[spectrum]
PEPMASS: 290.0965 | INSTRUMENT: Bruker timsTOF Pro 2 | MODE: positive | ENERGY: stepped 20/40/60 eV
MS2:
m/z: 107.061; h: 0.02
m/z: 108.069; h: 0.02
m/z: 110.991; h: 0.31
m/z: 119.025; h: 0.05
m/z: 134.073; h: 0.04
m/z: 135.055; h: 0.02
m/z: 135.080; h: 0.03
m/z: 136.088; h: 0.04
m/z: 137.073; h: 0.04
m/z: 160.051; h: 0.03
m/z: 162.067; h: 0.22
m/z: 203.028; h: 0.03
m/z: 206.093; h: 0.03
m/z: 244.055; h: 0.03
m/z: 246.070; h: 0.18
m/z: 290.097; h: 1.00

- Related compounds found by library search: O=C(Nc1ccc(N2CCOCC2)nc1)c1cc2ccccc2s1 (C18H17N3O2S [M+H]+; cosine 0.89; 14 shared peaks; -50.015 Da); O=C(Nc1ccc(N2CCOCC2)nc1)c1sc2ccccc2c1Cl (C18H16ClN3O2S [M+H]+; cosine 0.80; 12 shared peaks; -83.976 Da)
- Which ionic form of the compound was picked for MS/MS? [M+H]+
- Candidate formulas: C14H15N3O2S (+2.5 ppm), C7H18ClFN5O2P (+7.5 ppm), C16H13F2NO2 (-7.7 ppm); 38 CHNOPSFCl formulas within 10 ppm
- Neutral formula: C14H15N3O2S
- Compound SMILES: O=C(Nc1ccc(N2CCOCC2)nc1)c1cccs1
- Compound: N-[6-(morpholin-4-yl)pyridin-3-yl]thiophene-2-carboxamide
